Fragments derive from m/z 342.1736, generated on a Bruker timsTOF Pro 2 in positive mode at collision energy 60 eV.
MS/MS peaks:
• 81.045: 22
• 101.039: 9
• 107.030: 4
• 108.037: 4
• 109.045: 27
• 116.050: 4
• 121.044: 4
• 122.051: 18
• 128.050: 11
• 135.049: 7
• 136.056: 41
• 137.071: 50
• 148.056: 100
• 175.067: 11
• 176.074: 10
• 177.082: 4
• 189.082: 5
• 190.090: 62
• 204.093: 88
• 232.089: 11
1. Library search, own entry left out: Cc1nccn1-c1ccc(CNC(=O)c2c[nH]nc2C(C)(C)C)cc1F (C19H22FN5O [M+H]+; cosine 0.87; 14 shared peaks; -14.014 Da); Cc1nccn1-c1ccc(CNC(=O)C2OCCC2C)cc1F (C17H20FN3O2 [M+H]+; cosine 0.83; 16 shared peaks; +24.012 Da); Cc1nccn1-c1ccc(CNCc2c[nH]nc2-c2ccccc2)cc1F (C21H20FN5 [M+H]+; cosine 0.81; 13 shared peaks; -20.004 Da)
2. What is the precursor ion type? [M+H]+
3. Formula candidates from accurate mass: C10H22ClF2N9 (+2.5 ppm), C18H23N5S (-3.2 ppm), C18H20FN5O (+3.3 ppm), C19H29Cl2N (-4.1 ppm); 37 CHNOPSFCl formulas within 10 ppm
4. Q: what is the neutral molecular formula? C18H20FN5O
5. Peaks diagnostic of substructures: 109.045 = fluorobenzyl
6. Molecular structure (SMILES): CCc1c(C(=O)NCc2ccc(-n3ccnc3C)c(F)c2)cnn1C
7. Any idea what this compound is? 5-ethyl-N-{[3-fluoro-4-(2-methyl-1H-imidazol-1-yl)phenyl]methyl}-1-methyl-1H-pyrazole-4-carboxamide
